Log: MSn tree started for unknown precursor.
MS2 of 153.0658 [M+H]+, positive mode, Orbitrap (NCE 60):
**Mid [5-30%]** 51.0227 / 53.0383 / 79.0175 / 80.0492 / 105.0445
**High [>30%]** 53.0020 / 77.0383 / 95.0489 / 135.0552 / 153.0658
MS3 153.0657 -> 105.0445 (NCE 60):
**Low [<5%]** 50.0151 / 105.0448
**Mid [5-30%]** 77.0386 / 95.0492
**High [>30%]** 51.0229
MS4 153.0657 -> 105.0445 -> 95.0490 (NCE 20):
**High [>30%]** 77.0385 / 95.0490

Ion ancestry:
C7H9N2O2+ -(CH4O2)-> C6H5N2+
formula: C7H8N2O2
smiles: O=C(O)c1cc2n(n1)CCC2
